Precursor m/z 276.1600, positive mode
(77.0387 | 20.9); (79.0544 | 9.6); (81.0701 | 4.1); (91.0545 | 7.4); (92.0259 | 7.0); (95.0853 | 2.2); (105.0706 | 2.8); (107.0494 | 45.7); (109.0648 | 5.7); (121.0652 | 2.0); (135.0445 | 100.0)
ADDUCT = [M+H]+
CANDIDATE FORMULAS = C9H21N7OS (-0.4 ppm), C16H21NO3 (+2.1 ppm), C10H22N5O2P (+5.9 ppm), C11H21F4NO2 (+6.8 ppm), C9H18FN7O2 (+7.7 ppm); 9 CHNOPSFCl formulas within 10 ppm
FORMULA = C16H21NO3
FRAGMENTS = 135.0445 C8H7O2+; 107.0494 C7H7O+; 77.0387 C6H5+
SMILES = COc1cccc(C(=O)NCC2CC23CCOCC3)c1
INSTRUMENT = Bruker timsTOF Pro 2
COLLISION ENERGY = 40 eV
CCS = 164.2
